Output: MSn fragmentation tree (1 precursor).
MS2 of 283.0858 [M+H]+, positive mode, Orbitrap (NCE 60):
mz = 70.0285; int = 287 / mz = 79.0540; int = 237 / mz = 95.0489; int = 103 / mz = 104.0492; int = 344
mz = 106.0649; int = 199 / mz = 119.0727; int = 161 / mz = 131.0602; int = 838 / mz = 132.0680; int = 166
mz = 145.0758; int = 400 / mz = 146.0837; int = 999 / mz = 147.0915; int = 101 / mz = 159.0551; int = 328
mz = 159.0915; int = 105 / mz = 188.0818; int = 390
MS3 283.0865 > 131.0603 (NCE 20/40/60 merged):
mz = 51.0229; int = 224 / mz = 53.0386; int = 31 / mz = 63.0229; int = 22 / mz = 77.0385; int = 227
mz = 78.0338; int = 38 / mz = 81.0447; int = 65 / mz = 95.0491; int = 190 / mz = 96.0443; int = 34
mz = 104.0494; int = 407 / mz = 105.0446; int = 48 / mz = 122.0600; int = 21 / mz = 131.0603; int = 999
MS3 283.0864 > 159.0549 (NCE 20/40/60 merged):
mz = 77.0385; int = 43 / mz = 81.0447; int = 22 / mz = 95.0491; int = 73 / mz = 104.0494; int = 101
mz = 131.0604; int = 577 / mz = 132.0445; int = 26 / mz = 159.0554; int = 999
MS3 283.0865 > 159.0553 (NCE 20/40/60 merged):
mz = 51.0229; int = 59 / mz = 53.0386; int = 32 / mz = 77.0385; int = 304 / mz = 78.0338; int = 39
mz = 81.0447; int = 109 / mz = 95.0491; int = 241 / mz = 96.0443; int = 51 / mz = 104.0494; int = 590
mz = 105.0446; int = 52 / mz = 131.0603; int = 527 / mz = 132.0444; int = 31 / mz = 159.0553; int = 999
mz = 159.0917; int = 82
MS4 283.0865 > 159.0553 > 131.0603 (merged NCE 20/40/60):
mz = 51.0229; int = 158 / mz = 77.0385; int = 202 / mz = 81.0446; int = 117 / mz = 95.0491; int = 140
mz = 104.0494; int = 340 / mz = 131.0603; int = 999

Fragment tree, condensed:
C11H15N4O3S+ -(C3H8N2O3S)-> C8H7N2+
C11H15N4O3S+ -(C2H8N2O2S)-> C9H7N2O+ -(CO)-> C8H7N2+
{"formula": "C11H14N4O3S", "smiles": "Cc1c(C(=O)NCCS(N)(=O)=O)ccc2cncn12"}
